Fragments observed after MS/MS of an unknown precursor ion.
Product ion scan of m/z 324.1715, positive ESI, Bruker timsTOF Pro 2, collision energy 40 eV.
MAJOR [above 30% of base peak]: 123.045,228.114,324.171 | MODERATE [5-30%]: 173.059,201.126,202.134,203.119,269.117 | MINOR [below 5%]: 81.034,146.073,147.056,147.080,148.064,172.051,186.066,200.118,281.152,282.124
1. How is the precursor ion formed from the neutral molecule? [M+H]+
2. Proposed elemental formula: C19H21N3O2
3. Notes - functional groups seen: amide, benzene ring, furan, imidazole
4. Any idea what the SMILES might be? Cc1cc(C(=O)Nc2ccc3c(c2)nc2n3CCCCC2)c(C)o1
